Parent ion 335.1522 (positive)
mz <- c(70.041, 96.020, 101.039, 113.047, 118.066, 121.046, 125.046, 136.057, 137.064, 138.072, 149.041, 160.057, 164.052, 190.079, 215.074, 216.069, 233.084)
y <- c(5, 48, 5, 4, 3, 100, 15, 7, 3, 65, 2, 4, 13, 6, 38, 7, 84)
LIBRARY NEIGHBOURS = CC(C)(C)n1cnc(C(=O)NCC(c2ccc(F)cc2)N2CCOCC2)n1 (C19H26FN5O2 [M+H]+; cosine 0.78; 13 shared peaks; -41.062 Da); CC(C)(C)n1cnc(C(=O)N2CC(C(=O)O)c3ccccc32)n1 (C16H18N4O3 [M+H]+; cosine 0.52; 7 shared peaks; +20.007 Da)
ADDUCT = [M+H]+
FORMULA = C16H19FN4O3
FRAGMENTS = 233.084 C11H10FN4O+, 215.074 C11H8FN4+, 164.052 C9H7FNO+, 138.072 C8H9FN+, 121.046 C8H6F+
SMILES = CC(C)(C)n1cnc(C(=O)NCC(C(=O)O)c2ccc(F)cc2)n1
INSTRUMENT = Bruker timsTOF Pro 2
COLLISION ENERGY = 40 eV
CCS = 179.7
